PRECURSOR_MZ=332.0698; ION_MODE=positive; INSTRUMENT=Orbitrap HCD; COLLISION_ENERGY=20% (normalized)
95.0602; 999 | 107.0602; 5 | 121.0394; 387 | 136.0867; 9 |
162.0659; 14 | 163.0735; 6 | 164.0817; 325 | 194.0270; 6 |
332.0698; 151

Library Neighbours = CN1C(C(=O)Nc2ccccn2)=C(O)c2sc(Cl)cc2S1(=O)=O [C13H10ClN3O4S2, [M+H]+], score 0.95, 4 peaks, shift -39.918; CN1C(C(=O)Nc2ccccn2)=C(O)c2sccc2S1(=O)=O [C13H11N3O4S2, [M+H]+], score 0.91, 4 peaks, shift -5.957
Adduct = [M+H]+
Formula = C15H13N3O4S
Precursor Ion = C15H14N3O4S+
Fragments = 164.0817 C8H10N3O+; 121.0394 C6H5N2O+; 95.0602 C5H7N2+
Class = Organoheterocyclic compounds > Benzothiazines
Smiles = CN1C(C(=O)Nc2ccccn2)=C(O)c2ccccc2S1(=O)=O
Name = piroxicam
